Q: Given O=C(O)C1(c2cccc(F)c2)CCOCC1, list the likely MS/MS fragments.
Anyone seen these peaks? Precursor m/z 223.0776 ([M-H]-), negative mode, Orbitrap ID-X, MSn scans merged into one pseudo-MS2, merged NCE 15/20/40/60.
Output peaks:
179.0873 100
177.0717 53
175.0560 37
163.0561 29
159.0611 7
149.0405 9
148.0327 6
145.0456 9
137.0405 10
135.0613 47
121.0456 30
119.0300 9
115.0551 6
111.0251 39
101.0395 21
95.0300 10
91.0188 9
75.0238 12
43.0187 7
41.0031 8
